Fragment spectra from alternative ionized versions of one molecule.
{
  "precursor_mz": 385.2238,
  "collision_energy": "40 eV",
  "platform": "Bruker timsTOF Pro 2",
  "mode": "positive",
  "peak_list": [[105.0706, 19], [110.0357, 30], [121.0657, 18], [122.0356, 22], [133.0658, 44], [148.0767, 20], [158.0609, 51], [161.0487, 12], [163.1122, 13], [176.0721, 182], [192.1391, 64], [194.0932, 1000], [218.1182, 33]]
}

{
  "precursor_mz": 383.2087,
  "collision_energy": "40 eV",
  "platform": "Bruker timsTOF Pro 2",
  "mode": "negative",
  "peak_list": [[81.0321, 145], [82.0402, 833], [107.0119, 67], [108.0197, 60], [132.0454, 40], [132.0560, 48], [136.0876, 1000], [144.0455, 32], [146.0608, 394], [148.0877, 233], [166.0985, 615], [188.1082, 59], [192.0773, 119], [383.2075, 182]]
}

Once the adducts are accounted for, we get 384.2165 from 385.2238 as [M+H]+, 384.2160 from 383.2087 as [M-H]-.
1. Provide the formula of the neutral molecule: C21H28N4O3
2. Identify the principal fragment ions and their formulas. from the [M+H]+ precursor, 194.0932 C9H12N3O2+, 192.1391 C12H18NO+, 176.0721 C10H10NO2+, 158.0609 C10H8NO+, 133.0658 C9H9O+
3. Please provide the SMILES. c1(OCCC)ccc2c(c1)CCN(C(=O)Nc1ccnn1CC1CCOC1)C2
4. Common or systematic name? N-{1-[(oxolan-3-yl)methyl]-1H-pyrazol-5-yl}-6-propoxy-1,2,3,4-tetrahydroisoquinoline-2-carboxamide
